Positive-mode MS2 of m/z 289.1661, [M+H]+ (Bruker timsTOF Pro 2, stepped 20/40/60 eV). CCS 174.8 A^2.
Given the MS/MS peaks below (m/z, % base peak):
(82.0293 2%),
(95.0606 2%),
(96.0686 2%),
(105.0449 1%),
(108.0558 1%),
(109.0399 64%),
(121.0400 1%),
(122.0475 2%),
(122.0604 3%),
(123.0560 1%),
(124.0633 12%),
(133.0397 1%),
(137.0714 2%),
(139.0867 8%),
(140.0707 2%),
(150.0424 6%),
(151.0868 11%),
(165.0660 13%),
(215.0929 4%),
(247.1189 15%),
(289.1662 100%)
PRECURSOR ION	C15H21N4O2+
FORMULA	C15H20N4O2
SMILES	COc1ccc(NC(=O)c2cnn(C(C)C)c2C)c(C)n1
NAME	N-(6-methoxy-2-methylpyridin-3-yl)-5-methyl-1-(propan-2-yl)-1H-pyrazole-4-carboxamide
